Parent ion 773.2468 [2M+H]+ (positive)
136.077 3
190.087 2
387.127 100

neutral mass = 386.1190
formula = C19H16F2N4O3
groups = lactam; methoxy; benzene ring; pyridine
name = 4-{3-[6-(difluoromethyl)pyridin-3-yl]-1,2,4-oxadiazol-5-yl}-1-(2-methoxyphenyl)pyrrolidin-2-one
smiles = COc1ccccc1N1CC(c2nc(-c3ccc(C(F)F)nc3)no2)CC1=O
instrument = Bruker timsTOF Pro 2
collision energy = 40 eV
ccs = 257.3
